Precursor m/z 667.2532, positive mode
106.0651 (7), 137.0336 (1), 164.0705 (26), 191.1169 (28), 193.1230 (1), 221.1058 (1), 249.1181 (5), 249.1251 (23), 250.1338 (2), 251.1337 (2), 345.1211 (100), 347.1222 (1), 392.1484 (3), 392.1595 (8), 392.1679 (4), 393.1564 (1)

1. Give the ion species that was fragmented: [2M+Na]+
2. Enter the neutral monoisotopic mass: 322.1317
3. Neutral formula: C19H18N2O3
4. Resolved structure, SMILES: N#Cc1ccccc1-c1ccccc1C(=O)NCC1COCCO1
5. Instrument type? Bruker timsTOF Pro 2
6. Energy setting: 60 eV
7. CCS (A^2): 256.5
